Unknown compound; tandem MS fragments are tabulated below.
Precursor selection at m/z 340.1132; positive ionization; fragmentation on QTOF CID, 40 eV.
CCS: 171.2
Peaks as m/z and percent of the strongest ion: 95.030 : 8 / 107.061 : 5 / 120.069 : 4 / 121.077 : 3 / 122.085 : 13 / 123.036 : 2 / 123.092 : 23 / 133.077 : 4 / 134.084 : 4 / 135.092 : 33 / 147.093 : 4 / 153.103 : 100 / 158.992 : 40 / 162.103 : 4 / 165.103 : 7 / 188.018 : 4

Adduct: [M+H]+. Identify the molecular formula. C15H18FN3O3S. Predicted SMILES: Cn1ccnc1C1OCCC1CNS(=O)(=O)c1ccccc1F.
